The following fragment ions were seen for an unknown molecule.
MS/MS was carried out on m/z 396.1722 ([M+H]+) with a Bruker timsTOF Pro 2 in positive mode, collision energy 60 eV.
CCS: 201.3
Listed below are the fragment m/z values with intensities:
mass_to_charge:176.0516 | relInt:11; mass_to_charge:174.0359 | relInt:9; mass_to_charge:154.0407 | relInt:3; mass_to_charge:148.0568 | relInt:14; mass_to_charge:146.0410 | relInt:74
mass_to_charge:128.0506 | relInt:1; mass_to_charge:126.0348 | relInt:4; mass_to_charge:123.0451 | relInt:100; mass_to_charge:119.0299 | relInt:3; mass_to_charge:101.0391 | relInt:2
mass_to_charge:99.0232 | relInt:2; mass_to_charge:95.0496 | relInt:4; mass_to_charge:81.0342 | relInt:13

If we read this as [M+H]+, the neutral should be 396.1722 - 1.0073 = 395.1649 Da.
Got 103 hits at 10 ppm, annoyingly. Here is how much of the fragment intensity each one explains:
C15H22FN9OS -0.7 ppm, 100%
C22H22FN3O3 +1.0 ppm, 100%
C19H23F2N3O4 -1.9 ppm, 100%
C20H27FNO4P -3.2 ppm, 100%
C17H23ClFN7O +3.2 ppm, 100%
Both C22H22FN3O3 and C19H23F2N3O4 account for the product ions equally. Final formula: C22H22FN3O3 (+1.0 ppm, RDBE 13).
Observed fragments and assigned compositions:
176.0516 C10H7FNO+, loss of C12H16N2O2
174.0359 C10H5FNO+, loss of C12H18N2O2
148.0568 C9H7FN+, loss of C13H16N2O3
146.0410 C9H5FN+, loss of C13H18N2O3
95.0496 C6H7O+, loss of C16H16FN3O2
Substructure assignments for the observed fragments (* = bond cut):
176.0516 *C(=O)c1cnc2ccc(F)cc2c1
174.0359 *C(=O)c1cnc2ccc(F)cc2c1
148.0568 *c1cnc2ccc(F)cc2c1
146.0410 *c1cnc2ccc(F)cc2c1
Our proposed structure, Cc1cc(C(=O)NC2CCN(C(=O)c3cnc4ccc(F)cc4c3)CC2)c(C)o1, matches the formula C22H22FN3O3.
